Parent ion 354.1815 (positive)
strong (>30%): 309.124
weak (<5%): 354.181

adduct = [M+H]+
neutral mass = 353.1739
formula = C20H23N3O3
rdbe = 11
smiles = COc1cc(-c2cn(C)c(=O)c3cnccc23)cc(OC)c1CN(C)C
instrument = Orbitrap ID-X
collision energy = 20% (normalized)
